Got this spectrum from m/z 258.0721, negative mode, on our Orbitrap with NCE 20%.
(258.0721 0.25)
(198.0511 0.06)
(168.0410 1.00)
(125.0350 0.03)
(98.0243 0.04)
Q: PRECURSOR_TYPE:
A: [M-H]-
Q: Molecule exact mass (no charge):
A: 259.0804
Q: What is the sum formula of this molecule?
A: C9H13N3O6
Q: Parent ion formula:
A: C9H12N3O6-
Q: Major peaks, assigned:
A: 198.0511 C7H8N3O4-; 168.0410 C6H6N3O3-
Q: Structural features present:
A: amide; alcohol; pyrazole
Q: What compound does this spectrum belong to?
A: Pyrazofurin
Q: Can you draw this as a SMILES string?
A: NC(=O)c1n[nH]c(C2OC(CO)C(O)C2O)c1O
Q: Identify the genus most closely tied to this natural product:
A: Streptomyces
